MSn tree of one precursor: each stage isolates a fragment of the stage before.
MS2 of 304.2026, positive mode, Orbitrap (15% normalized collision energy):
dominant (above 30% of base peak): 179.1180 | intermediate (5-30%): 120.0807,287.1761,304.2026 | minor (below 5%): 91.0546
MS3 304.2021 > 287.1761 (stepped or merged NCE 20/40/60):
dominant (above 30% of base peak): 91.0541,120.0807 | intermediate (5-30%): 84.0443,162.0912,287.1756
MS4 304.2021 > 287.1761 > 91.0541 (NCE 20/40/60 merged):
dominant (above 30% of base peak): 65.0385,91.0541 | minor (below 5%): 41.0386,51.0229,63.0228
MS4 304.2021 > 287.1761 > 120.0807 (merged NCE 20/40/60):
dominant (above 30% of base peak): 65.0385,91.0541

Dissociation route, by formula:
C17H26N3O2+ -(H3N)-> C17H23N2O2+ -(C10H16N2O2)-> C7H7+
C17H26N3O2+ -(H3N)-> C17H23N2O2+ -(C9H13NO2)-> C8H10N+
Adduct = [M+H]+
Formula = C17H25N3O2
Smiles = NC(=O)CCN(Cc1ccccc1)C(=O)NC1CCCCC1
